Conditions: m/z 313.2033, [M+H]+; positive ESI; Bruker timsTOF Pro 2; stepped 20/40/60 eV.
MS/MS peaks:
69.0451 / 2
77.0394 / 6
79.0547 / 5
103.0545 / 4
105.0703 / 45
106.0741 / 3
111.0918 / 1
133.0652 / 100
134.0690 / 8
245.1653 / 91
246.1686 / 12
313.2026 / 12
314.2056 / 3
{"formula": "C18H24N4O", "fragments": "245.1653 C15H21N2O+; 133.0652 C9H9O+; 105.0703 C8H9+; 103.0545 C8H7+; 79.0547 C6H7+; 77.0394 C6H5+", "diagnostic_ions": "77.0394 = phenyl", "smiles": "c1cnc(C2CN(C(=O)c3c(C)cccc3C)CCN2CC)[nH]1"}
